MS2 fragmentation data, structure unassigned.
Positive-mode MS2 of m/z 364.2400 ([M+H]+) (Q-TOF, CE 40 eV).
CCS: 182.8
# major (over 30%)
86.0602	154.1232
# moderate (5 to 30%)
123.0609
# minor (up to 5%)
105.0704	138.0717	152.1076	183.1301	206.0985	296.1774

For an [M+H]+ ion, the uncharged species has mass 364.2400 - 1.0073 = 363.2327 Da.
Formula: C20H30FN3O2, +1.4 ppm, RDBE 7 (one of 23 candidates at 10 ppm).
Interpreting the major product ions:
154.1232 C9H16NO+, loss of C11H15FN2O
123.0609 C8H8F+, loss of C12H23N3O2
86.0602 C4H8NO+, loss of C16H23FN2O
The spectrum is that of 4-cyclopentyl-N-({3-[(dimethylamino)methyl]-4-fluorophenyl}methyl)morpholine-3-carboxamide, C20H30FN3O2, SMILES c1(CNC(=O)C2COCCN2C2CCCC2)ccc(F)c(CN(C)C)c1.
